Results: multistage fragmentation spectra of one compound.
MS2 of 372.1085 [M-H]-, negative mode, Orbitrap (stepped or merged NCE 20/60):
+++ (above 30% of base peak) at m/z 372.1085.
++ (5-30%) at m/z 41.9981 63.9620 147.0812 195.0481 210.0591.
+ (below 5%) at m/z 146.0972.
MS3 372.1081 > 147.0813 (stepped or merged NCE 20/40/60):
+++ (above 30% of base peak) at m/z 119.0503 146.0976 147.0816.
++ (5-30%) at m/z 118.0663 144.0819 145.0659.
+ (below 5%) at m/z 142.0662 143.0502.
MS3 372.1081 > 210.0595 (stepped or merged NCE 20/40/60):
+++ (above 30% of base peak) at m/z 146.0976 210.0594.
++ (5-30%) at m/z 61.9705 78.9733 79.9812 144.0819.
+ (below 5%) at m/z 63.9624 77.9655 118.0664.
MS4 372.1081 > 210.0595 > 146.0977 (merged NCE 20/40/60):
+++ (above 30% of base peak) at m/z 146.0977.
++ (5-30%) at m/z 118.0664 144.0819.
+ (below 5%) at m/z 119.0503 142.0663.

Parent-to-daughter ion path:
C17H20F2NO4S- -(C7H8F2O2)-> C10H12NO2S-
Question: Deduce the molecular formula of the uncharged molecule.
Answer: C17H21F2NO4S
Question: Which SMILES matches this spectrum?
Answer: O=C(NS(=O)(=O)c1ccc2c(c1)CCCC2)C(F)(F)C1CCOCC1
